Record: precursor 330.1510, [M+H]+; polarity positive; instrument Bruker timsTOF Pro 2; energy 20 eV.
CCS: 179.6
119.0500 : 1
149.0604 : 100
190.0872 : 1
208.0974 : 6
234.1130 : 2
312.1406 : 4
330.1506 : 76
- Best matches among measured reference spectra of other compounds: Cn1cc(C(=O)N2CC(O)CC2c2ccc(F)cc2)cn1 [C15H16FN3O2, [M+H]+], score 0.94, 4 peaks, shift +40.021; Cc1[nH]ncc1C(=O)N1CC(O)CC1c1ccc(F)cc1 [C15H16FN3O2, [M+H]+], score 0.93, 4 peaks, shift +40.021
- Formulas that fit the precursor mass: C19H20FNO3 (+3.0 ppm), C11H19N7O5 (-3.2 ppm), C13H21FN5O2P (+6.2 ppm); 43 CHNOPSFCl formulas within 10 ppm
- Formula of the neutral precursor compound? C19H20FNO3
- Major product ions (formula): 312.1406 C19H19FNO2+, 208.0974 C11H14NO3+
- Which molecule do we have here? 5-(4-fluorophenyl)-1-[3-(methoxymethyl)benzoyl]pyrrolidin-3-ol
- Structure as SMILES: COCc1cccc(C(=O)N2CC(O)CC2c2ccc(F)cc2)c1
